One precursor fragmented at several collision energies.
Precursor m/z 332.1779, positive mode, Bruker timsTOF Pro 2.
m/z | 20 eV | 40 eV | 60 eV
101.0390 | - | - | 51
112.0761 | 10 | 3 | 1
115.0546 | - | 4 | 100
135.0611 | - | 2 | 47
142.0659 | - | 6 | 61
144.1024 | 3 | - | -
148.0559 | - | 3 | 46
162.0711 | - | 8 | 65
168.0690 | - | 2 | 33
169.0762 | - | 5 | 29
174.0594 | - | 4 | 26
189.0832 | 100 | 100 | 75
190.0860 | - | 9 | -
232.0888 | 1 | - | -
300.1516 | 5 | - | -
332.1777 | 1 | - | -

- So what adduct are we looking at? [M+H]+
- Main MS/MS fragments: 189.0832 C11H10FN2+, 174.0594 C10H7FN2+, 169.0762 C11H9N2+, 162.0711 C10H9FN+, 148.0559 C9H7FN+, 112.0761 C6H10NO+, 101.0390 C8H5+
- Elemental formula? C18H22FN3O2
- Structure, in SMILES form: COCC1(CC(=O)NC(C)c2ccc(-n3cccn3)c(F)c2)CC1
- Compound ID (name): N-[(1R)-1-[3-fluoro-4-(1H-pyrazol-1-yl)phenyl]ethyl]-2-[1-(methoxymethyl)cyclopropyl]acetamide
